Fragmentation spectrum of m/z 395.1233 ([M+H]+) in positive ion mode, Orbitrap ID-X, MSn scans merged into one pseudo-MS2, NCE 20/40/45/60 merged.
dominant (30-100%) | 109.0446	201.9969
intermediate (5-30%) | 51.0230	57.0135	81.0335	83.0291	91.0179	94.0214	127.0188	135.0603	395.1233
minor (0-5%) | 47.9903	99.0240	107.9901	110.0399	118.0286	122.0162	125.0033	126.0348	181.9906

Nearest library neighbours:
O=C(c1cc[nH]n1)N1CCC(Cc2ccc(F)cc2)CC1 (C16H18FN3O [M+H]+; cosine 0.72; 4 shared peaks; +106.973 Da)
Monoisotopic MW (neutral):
394.1163
Q: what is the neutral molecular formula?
C19H20F2N2O3S
For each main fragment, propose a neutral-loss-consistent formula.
201.9969 C7H5FNO3S+, 181.9906 C7H4NO3S+, 135.0603 C9H8F+, 109.0446 C7H6F+, 94.0214 C6H3F+, 91.0179 C6H3O+, 81.0335 C5H5O+, 51.0230 C4H3+
Which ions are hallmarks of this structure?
109.0446 = fluorobenzyl
Structural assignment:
C1CCC(Cc2ccc(F)cc2)N(C(=O)c2ccc(F)c(S(N)(=O)=O)c2)C1
